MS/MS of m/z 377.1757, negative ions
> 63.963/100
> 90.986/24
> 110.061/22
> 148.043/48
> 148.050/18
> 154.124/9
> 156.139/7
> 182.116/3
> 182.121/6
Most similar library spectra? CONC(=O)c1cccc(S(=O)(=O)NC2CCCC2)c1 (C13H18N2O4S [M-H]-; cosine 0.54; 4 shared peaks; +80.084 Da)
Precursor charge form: [M+HCOO]-
What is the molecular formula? C15H28N2O4S
Which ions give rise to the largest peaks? 148.043 C5H10NO2S-; 90.986 C2H3O2S-; 63.963 O2S-
Propose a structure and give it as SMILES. CC(CO)(NC(=O)NCC1CCS(=O)(=O)C1)C1CCCCC1
What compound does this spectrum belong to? 1-(2-cyclohexyl-1-hydroxypropan-2-yl)-3-[(1,1-dioxo-1lambda6-thiolan-3-yl)methyl]urea
Which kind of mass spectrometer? Bruker timsTOF Pro 2
CE: 60 eV
Collision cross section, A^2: 190.4
